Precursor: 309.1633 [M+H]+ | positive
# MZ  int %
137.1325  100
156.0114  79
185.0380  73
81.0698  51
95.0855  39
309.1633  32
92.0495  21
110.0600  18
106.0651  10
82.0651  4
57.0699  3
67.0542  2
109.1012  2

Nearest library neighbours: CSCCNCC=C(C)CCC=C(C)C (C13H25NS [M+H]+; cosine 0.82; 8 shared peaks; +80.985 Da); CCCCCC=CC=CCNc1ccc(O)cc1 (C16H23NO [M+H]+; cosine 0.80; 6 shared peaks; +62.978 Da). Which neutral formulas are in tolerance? C14H18F2N6 (-0.3 ppm), C16H24N2O2S (+0.6 ppm), C16H21F5 (-1.0 ppm), C9H24N8S2 (-1.7 ppm), C13H22F2N2O4 (+4.1 ppm); 13 CHNOPSFCl formulas within 5 ppm. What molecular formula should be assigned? C16H24N2O2S. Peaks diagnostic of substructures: 57.0699 = butyl cation. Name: 3-[(1,3,3-trimethyl-6-azabicyclo[3.2.1]oct-6-yl)sulfonyl]phenylamine. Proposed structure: Nc1cccc(S(=O)(=O)N2CC3(C)CC2CC(C)(C)C3)c1. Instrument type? Orbitrap ID-X. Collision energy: 30% (normalized).
